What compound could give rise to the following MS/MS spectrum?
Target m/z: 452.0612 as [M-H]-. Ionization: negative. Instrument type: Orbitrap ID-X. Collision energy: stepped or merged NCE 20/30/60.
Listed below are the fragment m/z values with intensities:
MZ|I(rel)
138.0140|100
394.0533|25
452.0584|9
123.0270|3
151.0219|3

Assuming [M-H]-, what neutral mass results? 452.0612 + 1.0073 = 453.0685 Da.
Accurate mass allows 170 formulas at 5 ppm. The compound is C21H18F3NO3S2 (+1.0 ppm, 12 rings plus double bonds).
Interpreting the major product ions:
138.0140 C7H6OS-, loss of C14H11F3NO2S
123.0270 C7H7S-, loss of C14H10F3NO3S
Likely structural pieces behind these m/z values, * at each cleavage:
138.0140 *Oc1ccc(S*)cc1C
123.0270 *Sc1ccc(*)c(C)c1
What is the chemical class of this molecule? Phenoxyacetic acid derivatives
So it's Cc1cc(SCc2sc(-c3ccc(C(F)(F)F)cc3)nc2C)ccc1OCC(=O)O, which fits C21H18F3NO3S2.
